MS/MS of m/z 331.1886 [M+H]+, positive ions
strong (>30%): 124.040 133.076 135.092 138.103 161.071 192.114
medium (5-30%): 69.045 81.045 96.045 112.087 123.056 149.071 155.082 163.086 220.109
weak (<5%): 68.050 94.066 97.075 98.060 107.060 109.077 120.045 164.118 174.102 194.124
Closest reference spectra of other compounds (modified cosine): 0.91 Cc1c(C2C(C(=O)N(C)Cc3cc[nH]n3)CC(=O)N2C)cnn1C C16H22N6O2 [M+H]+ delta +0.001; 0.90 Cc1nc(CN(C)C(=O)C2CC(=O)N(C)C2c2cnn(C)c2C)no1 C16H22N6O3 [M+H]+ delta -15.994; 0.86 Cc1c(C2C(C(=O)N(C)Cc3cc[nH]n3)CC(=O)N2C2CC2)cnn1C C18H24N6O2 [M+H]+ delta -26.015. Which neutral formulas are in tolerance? C16H22N6O2 (+2.7 ppm), C16H24F6 (+9.4 ppm), C9H27N6O5P (+9.9 ppm); 37 CHNOPSFCl formulas within 10 ppm. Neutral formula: C16H22N6O2. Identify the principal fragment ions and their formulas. 192.114 C10H14N3O+, 161.071 C9H9N2O+, 135.092 C8H11N2+, 133.076 C8H9N2+, 124.040 C6H6NO2+. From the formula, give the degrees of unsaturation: 9. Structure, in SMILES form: Cc1c(C2C(C(=O)N(C)Cc3ncc[nH]3)CC(=O)N2C)cnn1C. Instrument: Bruker timsTOF Pro 2. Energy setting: 40 eV. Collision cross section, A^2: 182.4.
